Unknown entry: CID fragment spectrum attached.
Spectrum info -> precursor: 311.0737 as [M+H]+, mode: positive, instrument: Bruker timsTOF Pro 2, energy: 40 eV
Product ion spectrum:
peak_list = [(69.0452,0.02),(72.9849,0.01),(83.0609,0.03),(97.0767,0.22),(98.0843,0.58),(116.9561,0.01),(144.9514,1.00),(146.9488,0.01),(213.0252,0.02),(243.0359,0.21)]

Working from [M+H]+: M = 311.0737 - 1.0073 = 310.0664 Da.
Of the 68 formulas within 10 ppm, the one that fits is C13H15ClN4OS (+2.9 ppm, RDBE 8).
Consistent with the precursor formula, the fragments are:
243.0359 C10H12ClN2OS+, loss of C3H4N2
144.9514 C5H2ClOS+, loss of C8H14N4
98.0843 C5H10N2+, loss of C8H6ClN2OS
97.0767 C5H9N2+, loss of C8H7ClN2OS
83.0609 C4H7N2+, loss of C9H9ClN2OS
Our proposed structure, CN1CCN(C(=O)c2ccc(Cl)s2)CC1c1ncc[nH]1, matches the formula C13H15ClN4OS.
